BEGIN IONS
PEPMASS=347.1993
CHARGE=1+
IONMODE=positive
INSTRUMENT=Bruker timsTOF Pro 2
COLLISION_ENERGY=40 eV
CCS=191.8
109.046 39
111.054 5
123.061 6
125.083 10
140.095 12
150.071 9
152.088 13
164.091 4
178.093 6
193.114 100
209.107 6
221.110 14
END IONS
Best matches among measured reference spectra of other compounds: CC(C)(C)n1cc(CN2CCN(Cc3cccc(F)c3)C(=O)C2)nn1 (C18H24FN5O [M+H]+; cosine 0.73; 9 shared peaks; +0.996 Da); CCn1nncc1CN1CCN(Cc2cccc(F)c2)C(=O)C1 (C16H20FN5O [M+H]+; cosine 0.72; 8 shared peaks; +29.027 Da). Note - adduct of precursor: [M+H]+. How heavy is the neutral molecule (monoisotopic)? 346.1917. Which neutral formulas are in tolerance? C17H23FN6O (+0.8 ppm), C11H25F3N6O3 (-5.8 ppm), C10H28FN6O4P (+7.7 ppm), C16H30F4OS (-9.6 ppm); 37 CHNOPSFCl formulas within 10 ppm. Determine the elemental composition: C17H23FN6O. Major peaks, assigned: 221.110 C12H14FN2O+, 193.114 C11H14FN2+, 152.088 C9H11FN+, 150.071 C9H9FN+, 109.046 C7H6F+. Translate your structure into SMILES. CC(C)(C)n1nnnc1CN1CCN(Cc2cccc(F)c2)C(=O)C1.
